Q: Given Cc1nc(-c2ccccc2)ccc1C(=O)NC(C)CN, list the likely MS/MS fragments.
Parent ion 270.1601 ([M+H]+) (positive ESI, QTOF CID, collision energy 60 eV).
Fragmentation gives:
**low (≤ 5 %)** 92.0492 [C6H6N+] / 119.0606 [C7H7N2+]
**mid (5–30 %)** 77.0388 [C6H5+] / 145.0398
**high (> 30 %)** 90.0341 [C6H4N+] / 117.0450 [C7H5N2+]
